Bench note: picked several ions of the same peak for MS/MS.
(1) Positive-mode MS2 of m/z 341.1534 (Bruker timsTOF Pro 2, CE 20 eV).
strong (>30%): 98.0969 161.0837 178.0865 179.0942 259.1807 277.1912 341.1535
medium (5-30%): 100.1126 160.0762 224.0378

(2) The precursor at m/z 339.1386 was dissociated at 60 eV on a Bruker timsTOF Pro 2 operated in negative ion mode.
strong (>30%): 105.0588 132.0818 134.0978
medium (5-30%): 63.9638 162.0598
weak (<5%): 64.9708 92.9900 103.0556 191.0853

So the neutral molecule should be 340.1461 from 341.1534 as [M+H]+, 340.1459 from 339.1386 as [M-H]-.
Suggest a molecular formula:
C16H24N2O4S
Exercise: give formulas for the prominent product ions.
from the [M+H]+ precursor, 224.0378 C10H10NO3S+, 179.0942 C10H13NO2+, 178.0865 C10H12NO2+, 161.0837 C10H11NO+, 98.0969 C6H12N+
So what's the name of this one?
3-{3-[(azepane-1-sulfonyl)(methyl)amino]phenyl}propanoic acid
Output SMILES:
S(=O)(=O)(N1CCCCCC1)N(C)c1cccc(CCC(=O)O)c1
